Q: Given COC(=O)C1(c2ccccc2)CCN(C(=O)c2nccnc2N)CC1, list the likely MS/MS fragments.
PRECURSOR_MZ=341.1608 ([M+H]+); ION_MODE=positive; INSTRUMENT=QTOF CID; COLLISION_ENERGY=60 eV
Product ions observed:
67.0301 = 163 | 91.0548 = 96 |
94.0406 = 1000 | 96.0563 = 263 |
115.0550 = 102 | 122.0355 = 107 |
128.0626 = 302 | 158.0972 = 150
Collision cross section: 187.5
